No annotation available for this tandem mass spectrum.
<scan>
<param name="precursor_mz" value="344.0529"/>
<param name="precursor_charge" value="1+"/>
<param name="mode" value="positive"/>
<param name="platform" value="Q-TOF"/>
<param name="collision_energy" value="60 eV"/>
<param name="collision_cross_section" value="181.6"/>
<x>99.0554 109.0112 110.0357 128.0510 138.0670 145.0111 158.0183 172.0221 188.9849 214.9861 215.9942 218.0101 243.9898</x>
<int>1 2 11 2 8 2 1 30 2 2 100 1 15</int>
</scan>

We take [M+H]+, so the intact neutral weighs 344.0529 - 1.0073 = 343.0456 Da.
Accurate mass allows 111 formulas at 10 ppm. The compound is C16H13N3O2S2 (+2.1 ppm, 12 rings plus double bonds).
How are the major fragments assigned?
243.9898 C12H6NOS2+, loss of C4H8N2O
215.9942 C11H6NS2+, loss of C5H8N2O2
Which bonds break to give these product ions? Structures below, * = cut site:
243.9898 *C(=O)c1ccc(-c2nc3ccccc3s2)s1
215.9942 *c1ccc(-c2nc3ccccc3s2)s1
The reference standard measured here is 4-[5-(1,3-benzothiazol-2-yl)thiophene-2-carbonyl]piperazin-2-one, C16H13N3O2S2, O=C1CN(C(=O)c2ccc(-c3nc4ccccc4s3)s2)CCN1.
